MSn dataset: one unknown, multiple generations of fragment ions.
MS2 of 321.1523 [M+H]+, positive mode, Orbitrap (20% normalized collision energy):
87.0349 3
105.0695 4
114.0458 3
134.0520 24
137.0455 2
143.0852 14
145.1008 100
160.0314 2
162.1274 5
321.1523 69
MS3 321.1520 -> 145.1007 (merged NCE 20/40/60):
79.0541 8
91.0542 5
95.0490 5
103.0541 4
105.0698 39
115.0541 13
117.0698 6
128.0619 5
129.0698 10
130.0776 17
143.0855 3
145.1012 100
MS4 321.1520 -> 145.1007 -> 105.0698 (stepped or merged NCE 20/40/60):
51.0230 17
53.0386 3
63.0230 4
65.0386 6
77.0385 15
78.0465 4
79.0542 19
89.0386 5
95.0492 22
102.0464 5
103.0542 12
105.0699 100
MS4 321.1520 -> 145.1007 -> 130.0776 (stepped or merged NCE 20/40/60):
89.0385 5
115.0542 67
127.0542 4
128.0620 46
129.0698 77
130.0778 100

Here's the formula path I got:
C16H19F2N4O+ -(C5H6F2N4O)-> C11H13+ -(C3H4)-> C8H9+
C16H19F2N4O+ -(C5H6F2N4O)-> C11H13+ -(CH3)-> C10H10+
Q: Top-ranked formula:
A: C16H18F2N4O
Q: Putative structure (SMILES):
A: Cc1ccccc1CC1CN(C(=O)Nc2cnn(C(F)F)c2)C1
